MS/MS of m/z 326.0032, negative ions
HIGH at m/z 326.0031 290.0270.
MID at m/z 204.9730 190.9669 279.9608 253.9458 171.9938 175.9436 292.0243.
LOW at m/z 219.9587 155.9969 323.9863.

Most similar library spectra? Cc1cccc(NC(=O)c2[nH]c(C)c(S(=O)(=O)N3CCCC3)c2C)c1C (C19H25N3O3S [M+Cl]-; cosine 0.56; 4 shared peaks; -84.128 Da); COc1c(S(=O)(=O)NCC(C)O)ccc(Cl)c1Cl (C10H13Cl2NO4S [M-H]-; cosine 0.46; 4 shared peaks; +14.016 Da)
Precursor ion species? [M-H]-
Monoisotopic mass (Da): 327.0099
Which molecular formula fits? C11H15Cl2NO4S
Which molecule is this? 3,4-dichloro-N-(1-hydroxybutan-2-yl)-2-methoxybenzene-1-sulfonamide
Structural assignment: CCC(CO)NS(=O)(=O)c1ccc(Cl)c(Cl)c1OC
Which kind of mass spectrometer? Bruker timsTOF Pro 2
Which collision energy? 20 eV
Collision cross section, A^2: 166.4
